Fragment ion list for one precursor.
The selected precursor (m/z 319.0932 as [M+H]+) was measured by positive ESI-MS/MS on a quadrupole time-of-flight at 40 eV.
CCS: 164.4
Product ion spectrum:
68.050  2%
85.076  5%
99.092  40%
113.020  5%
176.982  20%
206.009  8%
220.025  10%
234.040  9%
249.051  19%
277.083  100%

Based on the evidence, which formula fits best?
C13H16F2N2O3S
What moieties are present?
amide; sulfonamide; benzene ring; aryl fluoride
Write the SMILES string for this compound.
CC(=O)N1CCCN(S(=O)(=O)c2cc(F)cc(F)c2)CC1
